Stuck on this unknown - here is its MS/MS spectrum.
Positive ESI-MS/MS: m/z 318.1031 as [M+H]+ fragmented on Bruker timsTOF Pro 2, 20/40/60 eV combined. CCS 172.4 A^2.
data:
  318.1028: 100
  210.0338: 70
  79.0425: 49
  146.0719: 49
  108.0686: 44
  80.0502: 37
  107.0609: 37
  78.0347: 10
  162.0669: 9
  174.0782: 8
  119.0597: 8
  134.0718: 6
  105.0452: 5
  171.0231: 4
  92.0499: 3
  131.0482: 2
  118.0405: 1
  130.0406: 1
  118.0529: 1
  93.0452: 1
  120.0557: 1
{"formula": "C14H15N5O2S", "groups": "aniline nitrogen; sulfonamide; pyridine; pyrazole", "smiles": "N(C)(c1ccccn1)S(=O)(=O)c1cnc2c(c1)c(C)nn2C"}
